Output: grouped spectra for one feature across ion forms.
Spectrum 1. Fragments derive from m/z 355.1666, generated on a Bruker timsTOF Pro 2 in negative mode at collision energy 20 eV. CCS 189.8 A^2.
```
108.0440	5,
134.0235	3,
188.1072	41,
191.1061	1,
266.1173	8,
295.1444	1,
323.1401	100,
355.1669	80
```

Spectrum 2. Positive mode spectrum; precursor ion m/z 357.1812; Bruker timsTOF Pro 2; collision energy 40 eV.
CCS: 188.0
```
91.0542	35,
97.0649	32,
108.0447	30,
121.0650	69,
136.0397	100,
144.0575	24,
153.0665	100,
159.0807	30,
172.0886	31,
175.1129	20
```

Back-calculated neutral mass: 356.1739 from 355.1666 as [M-H]-, 356.1739 from 357.1812 as [M+H]+.
1. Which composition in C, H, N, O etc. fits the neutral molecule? C20H24N2O4
2. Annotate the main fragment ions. from the [M-H]- precursor, 323.1401 C19H19N2O3-; 266.1173 C17H16NO2-; 188.1072 C12H14NO-; 108.0440 C6H6NO-
3. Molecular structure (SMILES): COc1ccccc1C1(CNC(=O)c2ccn(C)c(=O)c2)CCOCC1
